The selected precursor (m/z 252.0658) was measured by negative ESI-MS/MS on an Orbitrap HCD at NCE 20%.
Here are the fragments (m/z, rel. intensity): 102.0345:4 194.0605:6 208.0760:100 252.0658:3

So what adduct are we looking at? [M-H]-
Predicted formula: C15H11NO3
Precursor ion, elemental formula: C15H10NO3-
Annotate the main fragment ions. 208.0760 C14H10NO-; 194.0605 C13H8NO-
SMILES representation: O=C(O)Cn1c2ccccc2c(=O)c2ccccc21
Give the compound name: Cridanimod
